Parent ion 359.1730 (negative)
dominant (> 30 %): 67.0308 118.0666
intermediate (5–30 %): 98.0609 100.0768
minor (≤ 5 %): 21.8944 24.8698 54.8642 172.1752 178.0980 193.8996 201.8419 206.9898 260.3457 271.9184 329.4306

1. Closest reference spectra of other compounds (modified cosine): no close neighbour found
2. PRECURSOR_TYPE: [M+HCOO]-
3. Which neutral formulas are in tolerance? C17H22N4O2 (+1.7 ppm), C15H27N2O3P (-3.6 ppm), C14H26ClF3N2 (+3.6 ppm), C14H28F2O3S (+6.6 ppm); 28 CHNOPSFCl formulas within 10 ppm
4. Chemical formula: C17H22N4O2
5. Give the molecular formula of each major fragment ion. 118.0666 C8H8N-; 100.0768 C5H10NO-; 98.0609 C5H8NO-; 67.0308 C3H3N2-
6. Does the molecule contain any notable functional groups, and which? alcohol, urea, benzene ring, pyrazole
7. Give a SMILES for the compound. O=C(NCc1ccc(Cn2cccn2)cc1)NCC1(O)CCC1
8. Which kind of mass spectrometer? Bruker timsTOF Pro 2
9. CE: 60 eV
10. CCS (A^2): 192.6
